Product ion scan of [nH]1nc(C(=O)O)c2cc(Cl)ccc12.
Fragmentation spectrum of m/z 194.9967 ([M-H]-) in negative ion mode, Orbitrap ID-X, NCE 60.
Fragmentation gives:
50.0032(24)|64.0188(382)
65.0141(233)|74.0032(26)
87.0235(36)|88.0189(129)
115.0299(999) C7H3N2-|123.9956(26)
151.0065(289) C7H4ClN2-
